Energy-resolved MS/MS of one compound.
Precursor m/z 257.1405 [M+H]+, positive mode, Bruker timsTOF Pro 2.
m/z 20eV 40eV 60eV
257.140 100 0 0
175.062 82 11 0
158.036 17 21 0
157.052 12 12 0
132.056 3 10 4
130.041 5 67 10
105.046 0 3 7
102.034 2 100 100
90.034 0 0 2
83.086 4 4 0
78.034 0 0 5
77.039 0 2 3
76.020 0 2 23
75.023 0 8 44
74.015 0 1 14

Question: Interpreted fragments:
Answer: 175.062 C8H7N4O+; 158.036 C8H4N3O+; 157.052 C8H5N4+; 132.056 C7H6N3+; 130.041 C7H4N3+
Question: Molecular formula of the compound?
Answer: C14H16N4O
Question: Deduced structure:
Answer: C1CCC(CNC(=O)c2nnc3ccccc3n2)C1
